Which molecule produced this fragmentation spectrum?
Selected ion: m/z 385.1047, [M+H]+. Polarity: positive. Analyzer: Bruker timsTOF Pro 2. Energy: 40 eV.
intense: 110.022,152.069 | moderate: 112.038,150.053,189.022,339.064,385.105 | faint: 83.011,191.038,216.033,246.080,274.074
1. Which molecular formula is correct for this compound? C17H16ClF3N4O
2. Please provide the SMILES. O=C(NC1CCN(CC(F)(F)F)C1)c1ccnc(-c2ccc(Cl)cc2)n1
